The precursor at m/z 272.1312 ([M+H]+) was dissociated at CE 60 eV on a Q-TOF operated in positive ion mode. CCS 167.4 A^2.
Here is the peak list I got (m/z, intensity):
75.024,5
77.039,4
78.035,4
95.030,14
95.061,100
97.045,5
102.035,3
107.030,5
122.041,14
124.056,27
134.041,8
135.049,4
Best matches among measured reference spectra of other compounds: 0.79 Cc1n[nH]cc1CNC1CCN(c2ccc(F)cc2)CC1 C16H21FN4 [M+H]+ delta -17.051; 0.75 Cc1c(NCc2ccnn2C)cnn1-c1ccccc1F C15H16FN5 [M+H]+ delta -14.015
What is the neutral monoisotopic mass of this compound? 271.1233
Candidate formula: C14H14FN5
Do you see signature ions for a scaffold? 77.039 = phenyl
Annotated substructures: benzene ring; pyrazole; aryl fluoride
State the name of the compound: 1-(2-fluorophenyl)-N-[(3-methyl-1H-pyrazol-5-yl)methyl]-1H-pyrazol-4-amine
Inferred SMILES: Cc1cc(CNc2cnn(-c3ccccc3F)c2)[nH]n1
